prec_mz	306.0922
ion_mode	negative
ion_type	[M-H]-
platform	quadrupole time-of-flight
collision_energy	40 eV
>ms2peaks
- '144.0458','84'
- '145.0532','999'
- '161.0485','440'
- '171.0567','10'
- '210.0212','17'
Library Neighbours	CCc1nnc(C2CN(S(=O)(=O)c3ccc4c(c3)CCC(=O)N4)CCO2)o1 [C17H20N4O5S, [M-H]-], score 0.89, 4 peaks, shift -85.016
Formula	C14H17N3O3S
Rdbe	8
Groups	lactam; nitrile; sulfonamide; benzene ring
Smiles	CC(C)N(CC#N)S(=O)(=O)c1ccc2c(c1)CCC(=O)N2
Name	N-(cyanomethyl)-2-oxo-N-(propan-2-yl)-1,2,3,4-tetrahydroquinoline-6-sulfonamide
